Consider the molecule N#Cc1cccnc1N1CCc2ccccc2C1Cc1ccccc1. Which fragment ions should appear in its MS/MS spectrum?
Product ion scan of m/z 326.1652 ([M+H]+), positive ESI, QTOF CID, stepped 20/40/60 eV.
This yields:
91.055 999 C7H7+
105.071 166 C8H9+
128.063 199 C10H8+
129.071 437 C10H9+
207.117 201 C16H15+
234.103 145 C15H12N3+
326.166 792 C22H20N3+
